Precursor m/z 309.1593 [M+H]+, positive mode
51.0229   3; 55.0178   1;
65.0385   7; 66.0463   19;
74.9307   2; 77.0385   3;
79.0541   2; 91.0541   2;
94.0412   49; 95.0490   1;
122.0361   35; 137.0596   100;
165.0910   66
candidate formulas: C9H18F2N8O2 (-0.2 ppm), C19H20N2O2 (-1.5 ppm), C14H20F4N2O (+2.7 ppm), C12H17FN8O (+3.5 ppm), C13H26Cl2N4 (-4.6 ppm); 13 CHNOPSFCl formulas within 5 ppm
formula: C19H20N2O2
diagnostic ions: 77.0385 = phenyl
name: N-[(4-ethoxy-3-methoxyphenyl)methyl]quinolin-8-amine
smiles: CCOc1ccc(CNc2cccc3cccnc23)cc1OC
instrument: Orbitrap ID-X, MSn scans merged into one pseudo-MS2
collision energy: NCE 15/20/40/60 merged
